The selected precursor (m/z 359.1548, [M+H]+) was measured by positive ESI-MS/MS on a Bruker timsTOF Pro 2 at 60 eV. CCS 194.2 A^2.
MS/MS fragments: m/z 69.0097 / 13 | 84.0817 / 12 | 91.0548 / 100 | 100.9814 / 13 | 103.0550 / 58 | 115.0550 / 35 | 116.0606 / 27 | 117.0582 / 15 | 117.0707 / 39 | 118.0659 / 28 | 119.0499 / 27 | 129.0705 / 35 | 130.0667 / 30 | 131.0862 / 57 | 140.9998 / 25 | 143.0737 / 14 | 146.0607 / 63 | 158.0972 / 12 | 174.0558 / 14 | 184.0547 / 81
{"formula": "C18H22N4O2S", "smiles": "CCCCc1nnc(NC(=O)N2CCC3(C2)OCc2ccccc23)s1", "name": "N-(5-butyl-1,3,4-thiadiazol-2-yl)-3H-spiro[2-benzofuran-1,3'-pyrrolidine]-1'-carboxamide"}
